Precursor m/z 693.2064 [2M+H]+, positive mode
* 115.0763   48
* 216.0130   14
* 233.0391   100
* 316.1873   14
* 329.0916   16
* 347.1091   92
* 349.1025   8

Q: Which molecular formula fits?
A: C14H19FN2O5S
Q: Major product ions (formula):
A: 233.0391 C8H10FN2O3S+, 216.0130 C8H7FNO3S+, 115.0763 C6H11O2+
Q: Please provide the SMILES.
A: CC(=O)Nc1cc(S(=O)(=O)NC(C)(C)CCC(=O)O)ccc1F
Q: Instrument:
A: Bruker timsTOF Pro 2
Q: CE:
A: 20 eV
Q: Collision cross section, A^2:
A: 235.2
